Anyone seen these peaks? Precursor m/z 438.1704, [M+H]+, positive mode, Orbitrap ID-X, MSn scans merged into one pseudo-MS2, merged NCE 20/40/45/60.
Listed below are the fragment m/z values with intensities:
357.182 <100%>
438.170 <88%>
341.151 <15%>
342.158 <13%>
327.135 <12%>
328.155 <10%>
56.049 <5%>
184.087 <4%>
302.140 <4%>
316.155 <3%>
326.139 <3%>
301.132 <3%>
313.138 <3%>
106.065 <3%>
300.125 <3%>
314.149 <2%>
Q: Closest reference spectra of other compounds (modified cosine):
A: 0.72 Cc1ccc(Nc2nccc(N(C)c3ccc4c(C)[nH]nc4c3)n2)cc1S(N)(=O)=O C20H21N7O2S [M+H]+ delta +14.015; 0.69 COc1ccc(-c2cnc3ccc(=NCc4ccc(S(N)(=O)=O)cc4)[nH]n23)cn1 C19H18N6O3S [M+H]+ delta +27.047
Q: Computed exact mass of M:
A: 437.1634
Q: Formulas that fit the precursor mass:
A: C21H23N7O2S (-0.6 ppm), C21H20F5N5 (-1.7 ppm), C14H29F2N3O8S (-2.8 ppm), C18H29F6NS2 (-3.3 ppm), C26H20FN5O (-4.7 ppm); 95 CHNOPSFCl formulas within 5 ppm
Q: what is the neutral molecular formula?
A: C21H23N7O2S
Q: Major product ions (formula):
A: 357.182 C21H21N6+, 342.158 C20H18N6+, 341.151 C20H17N6+, 328.155 C20H18N5+, 184.087 C11H10N3+
Q: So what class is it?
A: Amines
Q: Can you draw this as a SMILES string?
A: Cc1ccc(Nc2nccc(N(C)c3ccc4c(C)n(C)nc4c3)n2)cc1S(N)(=O)=O
Q: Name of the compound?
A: Pazopanib
